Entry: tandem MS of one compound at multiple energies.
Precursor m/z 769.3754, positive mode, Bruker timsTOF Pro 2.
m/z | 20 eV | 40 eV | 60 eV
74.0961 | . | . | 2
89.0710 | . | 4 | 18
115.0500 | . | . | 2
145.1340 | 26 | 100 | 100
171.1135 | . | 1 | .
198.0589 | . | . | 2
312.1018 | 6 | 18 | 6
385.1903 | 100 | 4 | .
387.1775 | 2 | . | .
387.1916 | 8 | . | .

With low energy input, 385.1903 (C17H29N4O4S+) is the prominent product ion; with high energy input, 145.1340 (C7H17N2O+) is.
Which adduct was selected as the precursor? [2M+H]+
Fragment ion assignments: 385.1903 C17H29N4O4S+, 145.1340 C7H17N2O+, 89.0710 C3H9N2O+
Top-ranked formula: C17H28N4O4S
What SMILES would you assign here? CNS(=O)(=O)Cc1ccc(CNC(=O)N(C)CC(=O)NC(C)(C)C)cc1
